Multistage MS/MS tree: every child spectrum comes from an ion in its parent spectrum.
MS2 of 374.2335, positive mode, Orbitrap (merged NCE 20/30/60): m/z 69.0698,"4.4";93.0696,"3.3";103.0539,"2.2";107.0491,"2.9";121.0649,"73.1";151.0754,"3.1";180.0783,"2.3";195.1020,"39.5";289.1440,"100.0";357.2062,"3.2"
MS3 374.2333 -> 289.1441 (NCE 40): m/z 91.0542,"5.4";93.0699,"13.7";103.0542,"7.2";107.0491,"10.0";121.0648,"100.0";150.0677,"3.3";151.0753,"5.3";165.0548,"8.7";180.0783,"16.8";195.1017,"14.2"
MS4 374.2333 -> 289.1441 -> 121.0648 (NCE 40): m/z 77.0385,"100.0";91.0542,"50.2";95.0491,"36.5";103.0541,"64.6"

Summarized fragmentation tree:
C22H32NO4+ -(C5H11N)-> C17H21O4+ -(C9H12O3)-> C8H9O+
Ionized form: [M+NH4]+. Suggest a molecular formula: C22H28O4. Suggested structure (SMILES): COc1cc(CCc2ccc(OCC=C(C)C)cc2)cc(OC)c1OC.
